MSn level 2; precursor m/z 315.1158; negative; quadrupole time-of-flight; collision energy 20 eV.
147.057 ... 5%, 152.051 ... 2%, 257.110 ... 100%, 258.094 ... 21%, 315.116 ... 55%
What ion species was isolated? [M-H]-
Formulas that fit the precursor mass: C8H19F2N6O3P (+2.0 ppm), C17H17FN2O3 (+2.4 ppm), C15H19F3N2S (+3.1 ppm), C12H26ClFN2S2 (+6.6 ppm), C10H14F2N8O2 (+7.3 ppm); 54 CHNOPSFCl formulas within 10 ppm
What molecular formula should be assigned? C17H17FN2O3
Functional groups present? amide, benzene ring, aryl fluoride
Propose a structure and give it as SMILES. Cc1cc(C(=O)NCc2cccc(OCC(N)=O)c2)ccc1F
